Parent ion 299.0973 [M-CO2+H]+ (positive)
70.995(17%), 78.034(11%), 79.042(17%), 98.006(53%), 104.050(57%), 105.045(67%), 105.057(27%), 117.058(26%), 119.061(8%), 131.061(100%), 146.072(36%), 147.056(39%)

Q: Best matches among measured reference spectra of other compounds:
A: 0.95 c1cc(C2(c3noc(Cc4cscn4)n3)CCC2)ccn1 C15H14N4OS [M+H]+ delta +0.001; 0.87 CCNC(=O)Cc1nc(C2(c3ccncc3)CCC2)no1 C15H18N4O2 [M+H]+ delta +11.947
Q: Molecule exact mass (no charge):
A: 342.0805
Q: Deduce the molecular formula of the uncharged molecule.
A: C15H19ClN2O3S
Q: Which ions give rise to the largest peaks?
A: 131.061 C8H7N2+; 105.045 C6H5N2+; 104.050 C7H6N+
Q: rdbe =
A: 7
Q: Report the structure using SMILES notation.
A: CN1CCCN(C(=O)C2CCS(=O)(=O)C2)c2cc(Cl)ccc21
Q: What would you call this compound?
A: 3-(8-chloro-5-methyl-2,3,4,5-tetrahydro-1H-1,5-benzodiazepine-1-carbonyl)-1lambda6-thiolane-1,1-dione
Q: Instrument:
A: Bruker timsTOF Pro 2
Q: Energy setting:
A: 60 eV
Q: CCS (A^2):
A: 174.4
